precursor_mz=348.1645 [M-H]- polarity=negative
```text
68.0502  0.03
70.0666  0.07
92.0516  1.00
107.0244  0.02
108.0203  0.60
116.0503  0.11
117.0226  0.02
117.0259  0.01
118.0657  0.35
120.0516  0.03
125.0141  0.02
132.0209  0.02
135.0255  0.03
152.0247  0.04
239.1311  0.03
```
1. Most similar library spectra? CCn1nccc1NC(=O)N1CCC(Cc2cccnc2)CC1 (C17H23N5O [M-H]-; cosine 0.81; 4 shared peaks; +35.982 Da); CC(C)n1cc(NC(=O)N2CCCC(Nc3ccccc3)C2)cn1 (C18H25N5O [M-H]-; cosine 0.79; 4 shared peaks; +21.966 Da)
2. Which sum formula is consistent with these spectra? C17H21F2N5O
3. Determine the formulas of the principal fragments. 239.1311 C11H16FN4O-; 118.0657 C8H8N-; 116.0503 C8H6N-; 108.0203 C4H2N3O-; 70.0666 C4H8N-
4. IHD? 9
5. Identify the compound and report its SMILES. O=C(Nc1cnn(CC(F)F)c1)N1CCCN(c2ccccc2)CC1
6. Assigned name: N-[1-(2,2-difluoroethyl)-1H-pyrazol-4-yl]-4-phenyl-1,4-diazepane-1-carboxamide
7. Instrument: Bruker timsTOF Pro 2
8. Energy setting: 60 eV
9. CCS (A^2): 186.8
